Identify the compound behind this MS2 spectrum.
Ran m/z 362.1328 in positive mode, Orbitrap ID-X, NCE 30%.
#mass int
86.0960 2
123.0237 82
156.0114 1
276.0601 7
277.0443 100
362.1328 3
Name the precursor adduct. [M+H]+
Formula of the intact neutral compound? C18H20FN3O2S
In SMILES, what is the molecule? O=C(CCc1csc(NC(=O)c2ccc(F)cc2)n1)NC1CCCC1
